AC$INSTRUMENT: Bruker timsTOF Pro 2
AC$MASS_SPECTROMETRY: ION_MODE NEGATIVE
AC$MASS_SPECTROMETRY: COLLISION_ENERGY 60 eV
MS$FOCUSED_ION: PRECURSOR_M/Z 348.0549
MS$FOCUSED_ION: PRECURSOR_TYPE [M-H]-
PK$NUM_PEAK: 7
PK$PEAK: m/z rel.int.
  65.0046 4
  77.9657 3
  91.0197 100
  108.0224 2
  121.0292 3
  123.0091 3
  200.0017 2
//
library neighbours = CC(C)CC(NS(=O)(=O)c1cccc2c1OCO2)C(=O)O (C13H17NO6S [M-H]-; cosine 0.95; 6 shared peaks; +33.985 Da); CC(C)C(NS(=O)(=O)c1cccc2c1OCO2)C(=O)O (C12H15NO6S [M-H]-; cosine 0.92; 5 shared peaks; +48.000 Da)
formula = C16H15NO6S
precursor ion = C16H14NO6S-
fragments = 91.0197 C6H3O-, 77.9657 NO2S-
smiles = c1ccc(S(=O)(=O)NC(Cc2ccccc2)C(=O)O)c2c1OCO2
